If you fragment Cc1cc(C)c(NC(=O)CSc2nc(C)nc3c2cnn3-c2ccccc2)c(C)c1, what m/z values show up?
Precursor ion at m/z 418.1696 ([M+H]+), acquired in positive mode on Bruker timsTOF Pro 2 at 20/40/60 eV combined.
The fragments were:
<pre>
255.071 100
283.065 95
209.083 53
418.170 47
182.072 20
257.071 8
285.063 7
155.061 4
128.050 4
141.045 3
143.061 3
226.044 3
181.067 2
228.059 2
</pre>
CCS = 209.1
